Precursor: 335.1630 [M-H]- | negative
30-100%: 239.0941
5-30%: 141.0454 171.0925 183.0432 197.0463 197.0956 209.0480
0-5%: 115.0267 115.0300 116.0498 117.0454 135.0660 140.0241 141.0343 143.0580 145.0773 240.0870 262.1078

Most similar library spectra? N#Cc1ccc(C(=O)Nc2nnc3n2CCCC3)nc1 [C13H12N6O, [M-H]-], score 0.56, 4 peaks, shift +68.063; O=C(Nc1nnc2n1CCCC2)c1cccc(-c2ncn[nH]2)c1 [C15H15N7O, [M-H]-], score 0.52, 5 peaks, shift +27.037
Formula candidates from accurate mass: C18H20N6O (+1.2 ppm), C14H25FN2O6 (+1.8 ppm), C15H26F2N2O2S (+5.9 ppm), C20H26F2S (-6.1 ppm), C10H21FN8O4 (+9.8 ppm); 41 CHNOPSFCl formulas within 10 ppm
Neutral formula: C18H20N6O
Product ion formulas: 239.0941 C13H11N4O-; 209.0480 C11H5N4O-; 171.0925 C11H11N2-; 141.0454 C9H5N2-; 135.0660 C6H7N4-
Tentative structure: C1CCN(c2ccc(C(=O)Nc3nnc(C4CC4)n3C)cc2C#N)C1
Name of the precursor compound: 3-cyano-N-(5-cyclopropyl-4-methyl-4H-1,2,4-triazol-3-yl)-4-(pyrrolidin-1-yl)benzamide
Instrument: Bruker timsTOF Pro 2
CE: 60 eV
Collision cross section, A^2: 195.3
